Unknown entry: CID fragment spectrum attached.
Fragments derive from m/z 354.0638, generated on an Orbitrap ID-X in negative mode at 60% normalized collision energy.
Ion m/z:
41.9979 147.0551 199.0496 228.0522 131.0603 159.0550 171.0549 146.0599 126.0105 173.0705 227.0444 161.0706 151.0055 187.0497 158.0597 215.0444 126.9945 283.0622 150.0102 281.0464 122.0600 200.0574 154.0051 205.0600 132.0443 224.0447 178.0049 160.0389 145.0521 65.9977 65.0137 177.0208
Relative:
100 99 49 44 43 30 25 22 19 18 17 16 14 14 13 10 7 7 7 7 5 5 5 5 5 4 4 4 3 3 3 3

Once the [M-H]- adduct is accounted for, M = 354.0638 + 1.0073 = 355.0711 Da.
Of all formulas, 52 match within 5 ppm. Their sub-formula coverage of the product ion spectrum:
C12H15ClN7O2P -0.7 ppm, 99%
C10H11FN9O3P +1.2 ppm, 99%
C17H14N3O4P -3.1 ppm, 100%
C18H14ClN3O3 -3.6 ppm, 100%
The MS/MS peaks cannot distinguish C18H14ClN3O3 from C17H14N3O4P. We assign C18H14ClN3O3 (-3.6 ppm error, RDBE 13).
Proposed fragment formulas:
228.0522 C12H8N2O3-, loss of C6H5ClN
199.0496 C11H7N2O2-, loss of C7H6ClNO
159.0550 C9H7N2O-, loss of C9H6ClNO2
147.0551 C8H7N2O-, loss of C10H6ClNO2
146.0599 C9H8NO-, loss of C9H5ClN2O2
131.0603 C8H7N2-, loss of C10H6ClNO3
41.9979 CNO-, loss of C17H13ClN2O2; cyanate
Suggested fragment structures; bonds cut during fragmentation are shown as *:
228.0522 *CC(=O)Nc1c(C(*)=O)oc2nc(C)cc(C)c12
199.0496 *CC(=O)Nc1c(*)oc2nc(C)cc(C)c12
159.0550 *Nc1c(*)oc2nc(C)cc(C)c12
146.0599 *c1oc2nc(C)cc(C)c2c1*
With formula C18H14ClN3O3, the structure that explains the spectrum is Cc1cc(C)c2c3c(oc2n1)C(=O)N(c1cccc(Cl)c1)CC(=O)N3.
